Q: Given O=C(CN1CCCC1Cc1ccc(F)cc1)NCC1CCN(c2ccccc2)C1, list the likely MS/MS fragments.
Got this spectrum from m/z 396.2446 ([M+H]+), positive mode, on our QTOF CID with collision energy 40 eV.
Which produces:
strong (>30%): 192.119 [C12H15FN+]
medium (5-30%): 109.045 [C7H6F+] 220.114 [C13H15FNO+]
weak (<5%): 158.097 160.113 177.140
Collision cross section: 191.9
